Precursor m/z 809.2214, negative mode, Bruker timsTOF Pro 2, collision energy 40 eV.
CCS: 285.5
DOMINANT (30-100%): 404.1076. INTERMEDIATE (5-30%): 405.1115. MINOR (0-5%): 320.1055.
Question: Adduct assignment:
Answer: [2M-H]-
Question: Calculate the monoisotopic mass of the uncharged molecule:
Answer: 405.1147
Question: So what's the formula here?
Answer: C22H19N3O3S
Question: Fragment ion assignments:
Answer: 404.1076 C22H18N3O3S-
